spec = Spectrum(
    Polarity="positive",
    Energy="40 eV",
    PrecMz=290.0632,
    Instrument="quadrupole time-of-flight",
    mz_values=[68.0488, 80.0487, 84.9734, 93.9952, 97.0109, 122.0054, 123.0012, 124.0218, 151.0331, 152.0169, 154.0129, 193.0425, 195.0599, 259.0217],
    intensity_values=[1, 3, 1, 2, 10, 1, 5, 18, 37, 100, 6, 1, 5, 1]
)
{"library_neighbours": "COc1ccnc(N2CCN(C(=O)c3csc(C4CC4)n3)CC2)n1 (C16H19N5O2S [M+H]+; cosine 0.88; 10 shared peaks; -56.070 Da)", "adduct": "[M+H]+", "candidate_formulas": "C10H15N3O3S2 (+1.5 ppm), C13H6F3N5 (-5.6 ppm), C7H14ClF2N5OS (-5.7 ppm); 48 CHNOPSFCl formulas within 10 ppm", "formula": "C10H15N3O3S2", "fragments": "195.0599 C9H11N2OS+; 152.0169 C7H6NOS+; 151.0331 C7H7N2S+; 124.0218 C6H6NS+; 123.0012 C5H3N2S+", "groups": "amide; sulfonamide; thiazole", "smiles": "CNS(=O)(=O)CCNC(=O)c1csc(C2CC2)n1", "name": "2-cyclopropyl-N-[2-(methylsulfamoyl)ethyl]-1,3-thiazole-4-carboxamide"}
